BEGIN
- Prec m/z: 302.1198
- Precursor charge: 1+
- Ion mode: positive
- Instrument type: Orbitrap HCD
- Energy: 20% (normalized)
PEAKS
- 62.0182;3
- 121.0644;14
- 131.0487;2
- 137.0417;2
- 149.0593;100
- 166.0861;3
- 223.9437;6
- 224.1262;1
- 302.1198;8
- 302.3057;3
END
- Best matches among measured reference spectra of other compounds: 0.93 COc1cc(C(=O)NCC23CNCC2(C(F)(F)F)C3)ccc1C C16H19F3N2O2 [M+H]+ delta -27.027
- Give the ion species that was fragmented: [M+H]+
- Monoisotopic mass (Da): 301.1136
- Formulas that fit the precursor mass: C10H22ClFN3O2P (+1.0 ppm), C11H24ClNO4S (+3.5 ppm), C17H19NO2S (-3.7 ppm), C14H21Cl2N3 (+4.2 ppm), C7H14F3N7O3 (+5.0 ppm); 22 CHNOPSFCl formulas within 5 ppm
- What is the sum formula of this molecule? C17H19NO2S
- Report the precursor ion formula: C17H20NO2S+
- MS2 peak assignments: 149.0593 C9H9O2+; 121.0644 C8H9O+
- Any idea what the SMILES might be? CCOc1ccccc1C(=O)NCC1(c2cccs2)CC1
